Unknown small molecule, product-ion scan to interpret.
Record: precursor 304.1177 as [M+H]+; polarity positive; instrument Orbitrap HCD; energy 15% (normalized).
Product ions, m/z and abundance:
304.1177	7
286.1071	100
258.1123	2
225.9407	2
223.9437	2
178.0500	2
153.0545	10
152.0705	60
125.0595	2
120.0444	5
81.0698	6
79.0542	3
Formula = C16H17NO5
Smiles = COC(=O)c1ccc(NC(=O)C2CC=CCC2C(=O)O)cc1
